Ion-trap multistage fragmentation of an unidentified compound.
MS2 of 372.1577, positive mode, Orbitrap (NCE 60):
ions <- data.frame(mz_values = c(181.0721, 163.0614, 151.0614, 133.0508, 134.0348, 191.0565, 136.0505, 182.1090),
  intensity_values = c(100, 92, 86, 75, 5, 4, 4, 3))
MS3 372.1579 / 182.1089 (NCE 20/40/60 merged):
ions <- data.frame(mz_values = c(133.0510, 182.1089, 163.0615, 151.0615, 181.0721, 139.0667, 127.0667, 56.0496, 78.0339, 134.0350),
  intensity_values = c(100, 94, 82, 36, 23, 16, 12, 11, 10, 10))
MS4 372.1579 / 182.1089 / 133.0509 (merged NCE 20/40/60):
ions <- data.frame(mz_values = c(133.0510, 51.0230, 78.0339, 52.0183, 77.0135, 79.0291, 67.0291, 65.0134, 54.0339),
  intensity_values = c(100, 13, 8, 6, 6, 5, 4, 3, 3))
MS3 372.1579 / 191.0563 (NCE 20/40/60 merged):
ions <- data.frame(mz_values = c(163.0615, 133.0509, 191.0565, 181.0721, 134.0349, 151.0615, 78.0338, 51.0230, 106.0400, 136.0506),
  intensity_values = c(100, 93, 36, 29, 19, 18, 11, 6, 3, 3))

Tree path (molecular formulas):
C17H19FN7O2+, minus C8H6N4O2 gives C9H13FN3+
C17H19FN7O2+, minus C9H12FN3 gives C8H7N4O2+
Adduct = [M+H]+
Formula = C17H18FN7O2
Smiles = Cn1ncc2c(=O)n(CC(=O)N3CCN(c4cncc(F)c4)CC3)cnc21
